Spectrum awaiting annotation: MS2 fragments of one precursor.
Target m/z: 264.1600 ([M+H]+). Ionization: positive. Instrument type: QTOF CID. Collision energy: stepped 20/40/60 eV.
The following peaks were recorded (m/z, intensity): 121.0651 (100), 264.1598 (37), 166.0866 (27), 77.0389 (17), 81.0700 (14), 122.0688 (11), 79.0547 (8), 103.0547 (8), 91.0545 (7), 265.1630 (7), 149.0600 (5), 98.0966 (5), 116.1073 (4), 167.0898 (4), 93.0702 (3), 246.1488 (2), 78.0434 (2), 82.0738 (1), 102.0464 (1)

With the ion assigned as [M+H]+, the free molecule has mass 264.1600 - 1.0073 = 263.1527.
8 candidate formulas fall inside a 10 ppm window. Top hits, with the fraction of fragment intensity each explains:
C15H21NO3 +2.2 ppm, 89%
C13H18FN5 -7.2 ppm, 28%
C8H18FN7O2 +8.1 ppm, 30%
The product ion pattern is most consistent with C15H21NO3 (mass error +2.2 ppm, RDBE 6).
Assign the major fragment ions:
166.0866 C9H12NO2+, loss of C6H10O
121.0651 C8H9O+, loss of C7H13NO2
103.0547 C8H7+, loss of C7H15NO3
91.0545 C7H7+, loss of C8H15NO3; benzyl/tropylium
81.0700 C6H9+, loss of C9H13NO3
79.0547 C6H7+, loss of C9H15NO3
77.0389 C6H5+, loss of C9H17NO3; phenyl
Candidate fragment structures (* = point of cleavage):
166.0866 *NC(=O)Cc1ccc(C)c(O)c1
121.0651 *Cc1ccc(C)c(O)c1
103.0547 *Cc1ccc(C)c(*)c1
91.0545 *c1ccc(C)c(*)c1
Annotation: Cc1ccc(CC(=O)NC2CCC(O)CC2)cc1O, C15H21NO3
